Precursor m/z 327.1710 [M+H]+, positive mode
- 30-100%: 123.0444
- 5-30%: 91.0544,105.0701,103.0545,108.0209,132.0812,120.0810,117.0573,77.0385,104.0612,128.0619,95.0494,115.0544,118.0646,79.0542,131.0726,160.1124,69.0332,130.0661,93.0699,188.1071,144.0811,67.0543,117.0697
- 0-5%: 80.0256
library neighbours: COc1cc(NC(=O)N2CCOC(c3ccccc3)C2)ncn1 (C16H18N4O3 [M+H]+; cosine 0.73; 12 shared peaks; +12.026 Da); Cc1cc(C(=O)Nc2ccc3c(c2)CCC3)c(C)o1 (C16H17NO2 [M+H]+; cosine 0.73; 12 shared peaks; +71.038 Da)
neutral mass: 326.1630
formula: C19H22N2O3
name: 2-ethyl-N-({4-[(2-oxopyrrolidin-1-yl)methyl]phenyl}methyl)furan-3-carboxamide
smiles: CCc1occc1C(=O)NCc1ccc(CN2CCCC2=O)cc1
instrument: Bruker timsTOF Pro 2
collision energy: 60 eV
ccs: 175.2
